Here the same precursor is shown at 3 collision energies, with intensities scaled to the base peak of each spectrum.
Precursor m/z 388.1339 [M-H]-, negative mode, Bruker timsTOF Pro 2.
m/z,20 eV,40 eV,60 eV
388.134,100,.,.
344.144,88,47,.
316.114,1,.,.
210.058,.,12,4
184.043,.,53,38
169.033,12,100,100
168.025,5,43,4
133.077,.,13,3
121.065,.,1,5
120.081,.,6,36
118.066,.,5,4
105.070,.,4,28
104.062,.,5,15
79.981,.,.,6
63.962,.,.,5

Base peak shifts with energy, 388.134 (C19H22N3O4S-) first, then 169.033 (C8H9O2S-) at the top of the ramp.
Which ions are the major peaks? 344.144 C18H22N3O2S-, 210.058 C10H12NO2S-, 184.043 C8H10NO2S-, 169.033 C8H9O2S-, 133.077 C8H9N2-, 105.070 C8H9-, 104.062 C8H8-. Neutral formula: C19H23N3O4S. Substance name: 2-{[4-(3,4-dimethylbenzenesulfonyl)piperazin-1-yl]methyl}pyridine-3-carboxylic acid. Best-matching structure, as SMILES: C1CN(S(=O)(=O)c2ccc(C)c(C)c2)CCN1Cc1ncccc1C(=O)O.
